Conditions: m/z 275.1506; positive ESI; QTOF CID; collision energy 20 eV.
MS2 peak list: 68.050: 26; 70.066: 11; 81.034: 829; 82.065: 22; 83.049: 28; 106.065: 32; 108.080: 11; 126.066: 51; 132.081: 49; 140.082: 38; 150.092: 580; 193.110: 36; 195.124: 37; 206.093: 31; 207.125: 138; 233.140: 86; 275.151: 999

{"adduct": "[M+H]+", "neutral_losses": "C2H2O (ketene) to 233.140", "formula": "C14H18N4O2", "smiles": "CC(=O)Nc1ccn(C2CCN(Cc3ccco3)C2)n1"}
